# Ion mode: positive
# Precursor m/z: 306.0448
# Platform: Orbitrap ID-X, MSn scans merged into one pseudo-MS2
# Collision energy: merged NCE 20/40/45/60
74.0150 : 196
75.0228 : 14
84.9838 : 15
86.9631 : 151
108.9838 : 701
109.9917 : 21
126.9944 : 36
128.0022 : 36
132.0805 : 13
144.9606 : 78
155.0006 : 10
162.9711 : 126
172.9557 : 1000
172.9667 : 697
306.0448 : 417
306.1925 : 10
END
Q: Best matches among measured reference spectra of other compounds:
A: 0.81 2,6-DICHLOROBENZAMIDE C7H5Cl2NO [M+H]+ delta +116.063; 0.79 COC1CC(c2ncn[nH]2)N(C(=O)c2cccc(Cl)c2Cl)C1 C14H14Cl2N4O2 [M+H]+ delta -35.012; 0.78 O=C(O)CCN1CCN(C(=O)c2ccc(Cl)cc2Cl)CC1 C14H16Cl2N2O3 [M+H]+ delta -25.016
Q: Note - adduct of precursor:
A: [M+H]+
Q: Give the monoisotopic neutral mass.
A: 305.0374
Q: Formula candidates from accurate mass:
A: C16H13Cl2NO (+0.3 ppm), C15H13ClNO2P (+0.9 ppm), C9H6F3N5O4 (+1.1 ppm), C15H7N5OS (+1.3 ppm), C13H9FN3O3P (+3.2 ppm); 29 CHNOPSFCl formulas within 5 ppm
Q: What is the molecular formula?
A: C16H13Cl2NO
Q: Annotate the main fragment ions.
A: 172.9557 C7H3Cl2O+; 144.9606 C6H3Cl2+; 108.9838 C6H2Cl+; 74.0150 C6H2+
Q: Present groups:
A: amide; benzene ring; aryl chloride
Q: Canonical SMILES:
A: CC1Cc2ccccc2N1C(=O)c1ccc(Cl)c(Cl)c1
Q: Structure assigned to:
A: 1-(3,4-dichlorobenzoyl)-2-methylindoline
